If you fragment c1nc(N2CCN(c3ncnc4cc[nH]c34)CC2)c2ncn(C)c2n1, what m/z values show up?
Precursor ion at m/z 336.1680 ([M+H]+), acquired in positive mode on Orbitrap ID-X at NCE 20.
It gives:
# tall
336.1668 [C16H18N9+]
# medium
161.0818 [C8H9N4+],176.0929 [C8H10N5+]
# short
202.1085 [C10H12N5+]
